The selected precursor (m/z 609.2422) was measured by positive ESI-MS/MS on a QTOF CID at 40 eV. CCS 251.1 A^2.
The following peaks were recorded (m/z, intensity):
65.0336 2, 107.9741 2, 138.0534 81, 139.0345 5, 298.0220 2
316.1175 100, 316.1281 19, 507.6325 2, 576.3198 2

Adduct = [2M+Na]+
Formula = C15H19NO5
Precursor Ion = C30H38N2NaO10+
Groups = carboxylic acid, amide, methoxy, benzene ring
Smiles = COc1ccc(C(CC(=O)O)NC(=O)C2CCCO2)cc1
